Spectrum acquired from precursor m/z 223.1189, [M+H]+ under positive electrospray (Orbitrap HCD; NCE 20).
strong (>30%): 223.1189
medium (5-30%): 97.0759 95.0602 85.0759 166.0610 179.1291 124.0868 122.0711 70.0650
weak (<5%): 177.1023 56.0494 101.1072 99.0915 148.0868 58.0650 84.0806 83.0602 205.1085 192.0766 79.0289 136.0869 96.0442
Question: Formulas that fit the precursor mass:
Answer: C10H14N4O2 (-0.2 ppm), C10H22OS2 (+1.9 ppm), C5H15ClN8 (+3.6 ppm)
Question: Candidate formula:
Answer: C10H14N4O2
Question: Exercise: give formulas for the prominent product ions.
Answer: 179.1291 C9H15N4+; 166.0610 C7H8N3O2+; 124.0868 C6H10N3+; 97.0759 C5H9N2+; 85.0759 C4H9N2+
Question: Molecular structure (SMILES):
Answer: c1(N2CCN(C)CC2)ccc(C(=O)O)nn1
